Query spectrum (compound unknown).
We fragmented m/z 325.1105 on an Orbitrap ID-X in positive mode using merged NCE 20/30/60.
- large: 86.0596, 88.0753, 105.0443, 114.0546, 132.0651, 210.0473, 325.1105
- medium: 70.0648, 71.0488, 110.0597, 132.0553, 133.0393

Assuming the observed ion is [M+H]+, M is 325.1105 - 1.0073 = 324.1032 Da.
For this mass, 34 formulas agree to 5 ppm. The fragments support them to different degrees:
C14H14F2N4O3 -0.5 ppm, 100%
C15H18FN2O3P -2.1 ppm, 96%
C8H15F2N8O2P +2.6 ppm, 91%
C11H15F3N4O4 -4.1 ppm, 92%
The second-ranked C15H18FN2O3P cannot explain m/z 132.0553, whereas C14H14F2N4O3 assigns it as C7H6N3+.
Of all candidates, C14H14F2N4O3 explains the product ions best (-0.5 ppm, RDBE 9).
Fragments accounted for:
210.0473 C9H6F2N3O+, loss of C5H9NO2
114.0546 C5H8NO2+, loss of C9H7F2N3O
105.0443 C6H5N2+, loss of C8H10F2N2O3
88.0753 C4H10NO+, loss of C10H5F2N3O2
86.0596 C4H8NO+, loss of C10H7F2N3O2
Everything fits O=C(Nc1ccc(-c2noc(C(F)F)n2)cc1)N1CCCCO1, a C14H14F2N4O3 molecule.
